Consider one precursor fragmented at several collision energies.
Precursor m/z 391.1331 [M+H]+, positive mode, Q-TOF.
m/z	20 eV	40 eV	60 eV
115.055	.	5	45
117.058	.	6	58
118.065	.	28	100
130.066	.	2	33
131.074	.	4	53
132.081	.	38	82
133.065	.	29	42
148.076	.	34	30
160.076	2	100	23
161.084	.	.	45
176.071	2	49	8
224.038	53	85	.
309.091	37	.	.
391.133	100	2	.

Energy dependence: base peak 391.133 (C19H23N2O5S+) at low CE -> 118.065 (C8H8N+) at high CE.
Which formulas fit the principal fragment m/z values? 309.091 C14H17N2O4S+, 224.038 C10H10NO3S+, 161.084 C10H11NO+, 160.076 C10H10NO+, 148.076 C9H10NO+, 133.065 C9H9O+, 132.081 C9H10N+, 131.074 C9H9N+
So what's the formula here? C19H22N2O5S
Identify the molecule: 7-{[3-(5-methylfuran-2-yl)morpholin-4-yl]sulfonyl}-2,3,4,5-tetrahydro-1H-1-benzazepin-2-one
Elucidated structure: N1C(=O)CCCc2cc(S(=O)(=O)N3CCOCC3c3ccc(C)o3)ccc21
